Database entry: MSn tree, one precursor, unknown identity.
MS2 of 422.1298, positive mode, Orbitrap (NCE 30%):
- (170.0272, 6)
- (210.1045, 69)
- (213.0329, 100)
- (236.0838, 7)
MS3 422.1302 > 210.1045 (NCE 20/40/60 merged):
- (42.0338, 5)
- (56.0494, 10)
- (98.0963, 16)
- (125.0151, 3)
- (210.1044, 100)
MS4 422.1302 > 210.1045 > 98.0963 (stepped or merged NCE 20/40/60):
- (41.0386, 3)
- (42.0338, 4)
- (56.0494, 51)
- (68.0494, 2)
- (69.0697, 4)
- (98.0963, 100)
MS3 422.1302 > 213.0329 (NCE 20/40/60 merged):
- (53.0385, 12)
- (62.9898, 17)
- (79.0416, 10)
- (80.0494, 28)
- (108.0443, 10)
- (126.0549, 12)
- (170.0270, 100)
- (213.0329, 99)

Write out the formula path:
C20H25ClN3O3S+ -(C8H8N2O3S)-> C12H17ClN+ -(C6H5Cl)-> C6H12N+
C20H25ClN3O3S+ -(C12H16ClN)-> C8H9N2O3S+
adduct	[M+H]+
formula	C20H24ClN3O3S
smiles	Clc1ccc(C2(C)CCN(C(=O)NCc3ncccc3S(C)(=O)=O)CC2)cc1
